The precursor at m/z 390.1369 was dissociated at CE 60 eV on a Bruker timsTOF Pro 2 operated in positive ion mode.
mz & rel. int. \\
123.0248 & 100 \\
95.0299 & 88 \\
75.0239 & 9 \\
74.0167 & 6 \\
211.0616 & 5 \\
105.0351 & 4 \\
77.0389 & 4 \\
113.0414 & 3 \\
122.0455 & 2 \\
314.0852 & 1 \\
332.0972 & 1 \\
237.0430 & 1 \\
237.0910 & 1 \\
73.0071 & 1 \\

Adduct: [M+H]+
Formula: C21H16FN5O2
Rdbe: 16
Smiles: COCCn1c(NC(=O)c2ccc(F)cc2)c(C#N)c2nc3ccccc3nc21
